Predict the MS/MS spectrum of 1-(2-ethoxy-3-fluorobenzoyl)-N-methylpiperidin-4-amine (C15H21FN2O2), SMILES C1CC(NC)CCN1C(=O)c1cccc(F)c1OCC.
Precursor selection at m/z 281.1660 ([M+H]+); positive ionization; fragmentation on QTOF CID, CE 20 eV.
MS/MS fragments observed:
139.0186 13
139.0545 12
139.0582 3
149.0422 8
165.0540 6
167.0504 100
199.0959 6
250.1192 7
281.1673 51
CCS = 160.0
